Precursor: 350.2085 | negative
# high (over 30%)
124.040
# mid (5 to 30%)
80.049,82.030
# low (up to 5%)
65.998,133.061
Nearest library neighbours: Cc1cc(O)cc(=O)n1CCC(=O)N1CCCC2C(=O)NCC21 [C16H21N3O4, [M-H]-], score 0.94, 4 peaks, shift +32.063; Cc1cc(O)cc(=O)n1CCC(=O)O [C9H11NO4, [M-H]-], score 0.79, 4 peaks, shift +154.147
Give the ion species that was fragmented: [M-H]-
Which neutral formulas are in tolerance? C18H29N3O4 (-0.1 ppm), C16H31F2N3OS (+0.5 ppm), C12H30N7O3P (+2.9 ppm), C19H30FN3S (+3.8 ppm); 25 CHNOPSFCl formulas within 10 ppm
Molecular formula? C18H29N3O4
For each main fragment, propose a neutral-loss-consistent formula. 124.040 C6H6NO2-, 82.030 C4H4NO-, 80.049 C5H6N-
Interpret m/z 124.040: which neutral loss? C12H22N2O2
Double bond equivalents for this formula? 6
Functional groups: amide, tertiary amine, pyridine, morpholine
Report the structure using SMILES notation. Cc1cc(O)cc(=O)n1CCC(=O)NCC(C(C)C)N1CCOCC1
Which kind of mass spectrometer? Bruker timsTOF Pro 2
CE: 60 eV
CCS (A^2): 187.0
